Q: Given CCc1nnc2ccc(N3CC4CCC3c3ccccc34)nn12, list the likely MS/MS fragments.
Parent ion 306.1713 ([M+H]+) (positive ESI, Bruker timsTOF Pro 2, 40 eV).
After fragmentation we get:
major (> 30 %): 149.0828 [C7H9N4+] 176.0937 [C8H10N5+] 306.1721 [C18H20N5+]. moderate (5–30 %): 128.0629 [C10H8+] 143.0865 [C11H11+] 148.0770 [C7H8N4+] 164.0939 [C7H10N5+] 177.1015 [C8H11N5+].
Ion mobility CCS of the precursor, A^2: 176.8
